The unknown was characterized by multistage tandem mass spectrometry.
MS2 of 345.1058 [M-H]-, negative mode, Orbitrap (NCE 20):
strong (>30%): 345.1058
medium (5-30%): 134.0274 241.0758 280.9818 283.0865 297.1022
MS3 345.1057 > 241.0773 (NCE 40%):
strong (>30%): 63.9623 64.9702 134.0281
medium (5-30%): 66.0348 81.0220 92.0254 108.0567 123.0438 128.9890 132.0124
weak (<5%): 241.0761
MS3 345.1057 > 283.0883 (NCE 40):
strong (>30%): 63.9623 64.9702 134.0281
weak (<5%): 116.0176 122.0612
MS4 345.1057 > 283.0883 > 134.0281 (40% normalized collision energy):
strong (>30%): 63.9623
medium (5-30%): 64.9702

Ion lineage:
C13H21N4O3S2- -(C4H8OS)-> C9H13N4O2S-
C13H21N4O3S2- -(C2H6S)-> C11H15N4O3S- -(C7H7N3O)-> C4H8NO2S-
Q: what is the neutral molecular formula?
C13H22N4O3S2
Propose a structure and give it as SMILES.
CSCC(C)(O)CNc1ccc(S(=O)(=O)NCC2CC2)nn1
Library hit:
N-(cyclopropylmethyl)-6-{[2-hydroxy-2-methyl-3-(methylsulfanyl)propyl]amino}pyridazine-3-sulfonamide
